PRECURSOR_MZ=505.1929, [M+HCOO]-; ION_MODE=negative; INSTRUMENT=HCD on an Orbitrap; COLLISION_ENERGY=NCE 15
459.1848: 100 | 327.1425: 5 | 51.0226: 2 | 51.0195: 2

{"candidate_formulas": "C21H23F3N8O (0.0 ppm), C14H31F2N8O3PS (+0.3 ppm), C21H32O11 (+0.5 ppm), C18H30ClFN8OS (+2.4 ppm); 108 CHNOPSFCl formulas within 5 ppm", "formula": "C21H32O11", "class": "Fatty Acyls / Fatty acyl glycosides", "np_class": "Shikimates and Phenylpropanoids > Phenylethanoids (C6-C2) > Phenylethanoids", "smiles": "CC(CCc1ccc(O)cc1)OC1OC(COC2OC(CO)C(O)C2O)C(O)C(O)C1O", "name": "6''-Arabinosylrhododendrin", "main_genus": "Betula"}
